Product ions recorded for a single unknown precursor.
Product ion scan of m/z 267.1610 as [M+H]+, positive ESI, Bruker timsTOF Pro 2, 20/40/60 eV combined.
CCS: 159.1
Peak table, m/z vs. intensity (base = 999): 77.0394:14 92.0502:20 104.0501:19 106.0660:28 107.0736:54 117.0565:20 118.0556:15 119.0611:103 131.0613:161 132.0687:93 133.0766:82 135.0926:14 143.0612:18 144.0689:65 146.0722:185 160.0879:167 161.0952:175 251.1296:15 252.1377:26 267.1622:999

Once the [M+H]+ adduct is accounted for, M = 267.1610 - 1.0073 = 266.1537 Da.
How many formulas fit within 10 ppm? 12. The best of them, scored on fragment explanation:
C13H19FN4O -2.1 ppm, 93%
C16H18N4 +2.2 ppm, 97%
C8H22N6O2S +4.6 ppm, 5%
C15H23ClN2 -4.7 ppm, 35%
Fragment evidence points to C16H18N4; deviation +2.2 ppm, 10 rings plus double bonds.
Peak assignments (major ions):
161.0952 C9H11N3+, loss of C7H8N
160.0879 C9H10N3+, loss of C7H9N
146.0722 C8H8N3+, loss of C8H11N
144.0689 C9H8N2+, loss of C7H11N2
133.0766 C8H9N2+, loss of C8H10N2
132.0687 C8H8N2+, loss of C8H11N2
131.0613 C8H7N2+, loss of C8H12N2
119.0611 C7H7N2+, loss of C9H12N2
107.0736 C7H9N+, loss of C9H10N3
Annotation: Cc1cccc(CN(C)c2nc3ccccc3n2C)n1, C16H18N4
